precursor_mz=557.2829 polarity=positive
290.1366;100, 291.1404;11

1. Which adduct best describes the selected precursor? [2M+Na]+
2. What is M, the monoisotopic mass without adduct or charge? 267.1471
3. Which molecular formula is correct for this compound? C14H21NO4
4. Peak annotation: 290.1366 C14H21NNaO4+
5. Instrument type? Bruker timsTOF Pro 2
6. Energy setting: 40 eV
7. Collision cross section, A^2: 219.6
